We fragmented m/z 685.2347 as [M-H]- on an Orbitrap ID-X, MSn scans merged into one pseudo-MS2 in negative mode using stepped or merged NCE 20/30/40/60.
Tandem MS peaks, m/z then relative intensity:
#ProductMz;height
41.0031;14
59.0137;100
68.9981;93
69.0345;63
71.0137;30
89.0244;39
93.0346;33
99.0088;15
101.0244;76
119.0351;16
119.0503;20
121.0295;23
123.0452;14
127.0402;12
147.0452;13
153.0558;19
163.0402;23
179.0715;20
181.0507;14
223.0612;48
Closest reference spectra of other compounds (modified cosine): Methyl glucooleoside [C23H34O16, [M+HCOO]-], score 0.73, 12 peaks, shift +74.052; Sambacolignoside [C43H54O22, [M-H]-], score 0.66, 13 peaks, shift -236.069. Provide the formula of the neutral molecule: C31H42O17. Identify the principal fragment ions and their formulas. 101.0244 C4H5O3-, 68.9981 C3HO2-, 59.0137 C2H3O2-. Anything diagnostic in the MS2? 59.0137 = acetate or sugar cross-ring ion. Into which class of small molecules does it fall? Saccharolipids. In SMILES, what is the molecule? CC=C1C(OC2OC(CO)C(O)C(O)C2O)OC=C(C(=O)OC)C1CC(=O)OCC1OC(OCCc2ccc(O)cc2)C(O)C(O)C1O. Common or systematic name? Nuezhenide. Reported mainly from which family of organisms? Oleaceae.
